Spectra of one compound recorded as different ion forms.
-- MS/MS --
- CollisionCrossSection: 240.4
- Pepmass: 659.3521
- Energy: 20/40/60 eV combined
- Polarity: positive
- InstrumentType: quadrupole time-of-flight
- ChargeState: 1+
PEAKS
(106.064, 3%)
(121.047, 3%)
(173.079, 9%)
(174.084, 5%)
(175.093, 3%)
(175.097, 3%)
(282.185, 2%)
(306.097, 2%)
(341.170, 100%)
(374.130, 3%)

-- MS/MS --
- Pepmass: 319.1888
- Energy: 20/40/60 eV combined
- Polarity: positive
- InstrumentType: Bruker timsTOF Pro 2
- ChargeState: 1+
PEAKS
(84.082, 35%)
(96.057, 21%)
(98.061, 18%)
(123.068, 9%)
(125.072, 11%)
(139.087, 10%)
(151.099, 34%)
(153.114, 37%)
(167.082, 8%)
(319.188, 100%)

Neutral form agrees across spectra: 318.1814 from 659.3521 as [2M+Na]+, 318.1815 from 319.1888 as [M+H]+.
formula: C15H22N6O2
fragments: from the [2M+Na]+ precursor, 341.170 C15H22N6NaO2+
smiles: Cc1nn(C)c(C)c1OCC(=O)N1CCCCC1c1nc[nH]n1
